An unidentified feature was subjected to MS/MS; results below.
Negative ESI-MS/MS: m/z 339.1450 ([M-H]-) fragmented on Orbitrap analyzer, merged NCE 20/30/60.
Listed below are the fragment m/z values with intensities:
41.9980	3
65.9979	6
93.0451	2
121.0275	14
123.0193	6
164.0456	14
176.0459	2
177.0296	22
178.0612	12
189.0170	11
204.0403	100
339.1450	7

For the [M-H]- case the neutral comes to 339.1450 + 1.0073 = 340.1523 Da.
Neutral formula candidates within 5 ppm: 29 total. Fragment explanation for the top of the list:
C12H21N8O2P -0.7 ppm, 30%
C16H22F2N4S -3.1 ppm, 71%
C18H20N4O3 -3.7 ppm, 100%
C18H25FO3S +4.2 ppm, 58%
C10H22ClFN8O2 -4.6 ppm, 83%
Fragment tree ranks C18H20N4O3 first (-3.7 ppm, RDBE 11).
Identify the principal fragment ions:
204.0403 C9H6N3O3-, loss of C9H13N
189.0170 C8H3N3O3-, loss of C10H16N
178.0612 C8H8N3O2-, loss of C10H11NO
177.0296 C8H5N2O3-, loss of C10H14N2
164.0456 C7H6N3O2-, loss of C11H13NO
121.0275 C5H3N3O-, loss of C13H16NO2
Matched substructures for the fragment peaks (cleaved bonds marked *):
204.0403 *C(=O)Cn1c(C)nc2onc(C)c2c1=O
178.0612 *Cn1c(C)nc2onc(C)c2c1=O
164.0456 *n1c(C)nc2onc(C)c2c1=O
The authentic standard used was 2-{3,6-DIMETHYL-4-OXO-4H,5H-[1,2]OXAZOLO[5,4-D]PYRIMIDIN-5-YL}-N-(2,4,6-TRIMETHYLPHENYL)ACETAMIDE, C18H20N4O3, SMILES Cc1cc(C)c(NC(=O)Cn2c(C)nc3onc(C)c3c2=O)c(C)c1.
